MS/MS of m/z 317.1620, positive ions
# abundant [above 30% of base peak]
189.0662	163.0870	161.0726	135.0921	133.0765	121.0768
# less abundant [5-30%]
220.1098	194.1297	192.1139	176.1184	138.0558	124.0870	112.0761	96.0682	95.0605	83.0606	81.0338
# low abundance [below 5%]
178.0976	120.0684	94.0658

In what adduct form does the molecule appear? [M+H]+
Calc. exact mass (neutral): 316.1535
Formula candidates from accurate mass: C16H20N4O3 (+3.7 ppm), C16H20F4N2 (-4.9 ppm), C13H21F5N2O (-8.5 ppm); 35 CHNOPSFCl formulas within 10 ppm
Write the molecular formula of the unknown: C16H20N4O3
Give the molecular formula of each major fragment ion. 189.0662 C10H9N2O2+; 163.0870 C9H11N2O+; 161.0726 C9H9N2O+; 135.0921 C8H11N2+; 133.0765 C8H9N2+; 121.0768 C7H9N2+; 112.0761 C6H10NO+; 81.0338 C5H5O+
Report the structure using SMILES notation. CN1C(=O)CCC(C(=O)NCc2ccoc2)C1c1nccn1C
Compound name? (2S,3S)-N-[(furan-3-yl)methyl]-1-methyl-2-(1-methyl-1H-imidazol-2-yl)-6-oxopiperidine-3-carboxamide
Which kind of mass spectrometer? Bruker timsTOF Pro 2
Collision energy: 40 eV
